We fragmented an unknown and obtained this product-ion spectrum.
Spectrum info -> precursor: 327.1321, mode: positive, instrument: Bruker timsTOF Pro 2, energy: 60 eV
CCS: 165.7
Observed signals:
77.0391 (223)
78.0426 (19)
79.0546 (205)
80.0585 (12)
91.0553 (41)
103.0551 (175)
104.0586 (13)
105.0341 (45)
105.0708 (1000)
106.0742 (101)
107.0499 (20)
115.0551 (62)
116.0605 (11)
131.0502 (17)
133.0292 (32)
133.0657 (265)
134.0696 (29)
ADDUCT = [M+H]+
NEUTRAL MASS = 326.1242
PRECURSOR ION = C16H18F3N2O2+
FRAGMENTS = 105.0341 C7H5O+; 79.0546 C6H7+; 77.0391 C6H5+
DIAGNOSTIC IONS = 77.0391 = phenyl
FORMULA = C16H17F3N2O2
RDBE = 8
GROUPS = amide, nitrile, benzene ring, trifluoromethyl
SMILES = C1COc2ccccc2C1C(=O)N(CCC#N)CCC(F)(F)F
